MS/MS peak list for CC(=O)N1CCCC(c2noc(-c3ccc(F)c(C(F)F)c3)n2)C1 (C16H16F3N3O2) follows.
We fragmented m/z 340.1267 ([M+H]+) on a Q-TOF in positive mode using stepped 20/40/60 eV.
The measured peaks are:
# over 30%
173.022 298.117
# 5 to 30%
109.077 127.087 145.027 269.090 340.128
Ion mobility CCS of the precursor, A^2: 174.6
